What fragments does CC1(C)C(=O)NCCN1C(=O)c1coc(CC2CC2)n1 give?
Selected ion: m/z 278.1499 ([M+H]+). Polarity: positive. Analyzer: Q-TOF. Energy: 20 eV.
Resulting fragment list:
111.092 : 6.9 C6H11N2+
112.076 : 51.5 C6H10NO+
150.055 : 6.2 C8H8NO2+
192.114 : 100.0 C10H14N3O+
193.098 : 93.4 C10H13N2O2+
250.155 : 16.4 C13H20N3O2+
260.140 : 14.4 C14H18N3O2+
278.150 : 28.8 C14H20N3O3+
Ion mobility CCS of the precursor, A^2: 169.2
